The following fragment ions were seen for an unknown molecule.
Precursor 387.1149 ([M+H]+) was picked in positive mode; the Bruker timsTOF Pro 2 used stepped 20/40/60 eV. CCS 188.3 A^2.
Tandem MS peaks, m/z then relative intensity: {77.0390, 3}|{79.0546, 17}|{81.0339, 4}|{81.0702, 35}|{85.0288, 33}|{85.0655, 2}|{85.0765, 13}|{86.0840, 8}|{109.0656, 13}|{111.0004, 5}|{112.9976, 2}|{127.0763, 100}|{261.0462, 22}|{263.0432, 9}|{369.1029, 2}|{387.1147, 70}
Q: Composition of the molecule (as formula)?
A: C17H23ClN2O4S
Q: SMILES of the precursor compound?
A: O=C(CCC1CCCO1)N1CCN(S(=O)(=O)c2cccc(Cl)c2)CC1
Q: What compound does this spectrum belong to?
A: 1-[4-(3-chlorobenzenesulfonyl)piperazin-1-yl]-3-(oxolan-2-yl)propan-1-one
